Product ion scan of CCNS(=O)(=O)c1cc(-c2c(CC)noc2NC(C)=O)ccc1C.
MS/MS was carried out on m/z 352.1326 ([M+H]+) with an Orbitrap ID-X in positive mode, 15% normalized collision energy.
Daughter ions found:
159.104	9	C11H13N+
176.107	17
203.118	11	C12H15N2O+
293.095	60	C14H17N2O3S+
297.090	15
309.127	19
310.122	100	C14H20N3O3S+
352.132	40	C16H22N3O4S+
